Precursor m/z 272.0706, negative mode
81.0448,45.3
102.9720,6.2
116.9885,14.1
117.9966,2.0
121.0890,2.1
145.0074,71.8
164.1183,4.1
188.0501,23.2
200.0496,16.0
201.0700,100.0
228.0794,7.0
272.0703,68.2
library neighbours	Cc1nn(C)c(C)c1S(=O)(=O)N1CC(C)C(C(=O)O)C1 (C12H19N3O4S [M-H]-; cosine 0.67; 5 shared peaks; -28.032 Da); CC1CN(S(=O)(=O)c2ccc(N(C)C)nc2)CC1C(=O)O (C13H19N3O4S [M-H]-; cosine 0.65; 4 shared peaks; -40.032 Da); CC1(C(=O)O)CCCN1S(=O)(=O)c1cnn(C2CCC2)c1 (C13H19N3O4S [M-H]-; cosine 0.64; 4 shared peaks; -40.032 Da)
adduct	[M-H]-
candidate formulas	C10H15N3O4S (-1.6 ppm), C11H16FN3S2 (+3.3 ppm), C11H16NO5P (+4.6 ppm), C7H16FN3O5S (-5.8 ppm); 35 CHNOPSFCl formulas within 10 ppm
formula	C10H15N3O4S
smiles	CCN(C1(C(=O)O)CC1)S(=O)(=O)c1cnn(C)c1
instrument	Bruker timsTOF Pro 2
collision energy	20/40/60 eV combined
ccs	176.8
